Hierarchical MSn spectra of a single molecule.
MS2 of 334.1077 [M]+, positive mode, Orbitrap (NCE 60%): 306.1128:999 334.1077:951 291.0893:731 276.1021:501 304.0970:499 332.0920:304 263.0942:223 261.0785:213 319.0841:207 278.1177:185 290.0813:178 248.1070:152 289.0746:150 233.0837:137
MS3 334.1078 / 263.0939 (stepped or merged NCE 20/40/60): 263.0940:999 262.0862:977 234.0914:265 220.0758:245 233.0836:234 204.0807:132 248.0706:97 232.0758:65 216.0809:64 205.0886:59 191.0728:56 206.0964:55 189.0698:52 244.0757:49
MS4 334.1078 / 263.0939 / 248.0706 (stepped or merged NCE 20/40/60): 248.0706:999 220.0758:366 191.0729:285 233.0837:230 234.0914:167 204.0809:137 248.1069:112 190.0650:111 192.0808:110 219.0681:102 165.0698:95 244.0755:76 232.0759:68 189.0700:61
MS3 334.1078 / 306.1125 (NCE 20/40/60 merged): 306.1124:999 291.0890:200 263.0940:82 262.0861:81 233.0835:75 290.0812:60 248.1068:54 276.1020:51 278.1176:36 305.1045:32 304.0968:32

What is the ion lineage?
C20H16NO4+, minus C3H3O2 gives C17H13NO2+, minus CH3 gives C16H10NO2+
C20H16NO4+, minus CO gives C19H16NO3+
Determine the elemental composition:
C20H16NO4+
Class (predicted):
Protoberberine alkaloids and derivatives
Elucidated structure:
Cc1c2[n+](cc3c4c(ccc13)OCO4)CCc1cc3c(cc1-2)OCO3
Name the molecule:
Corysamine
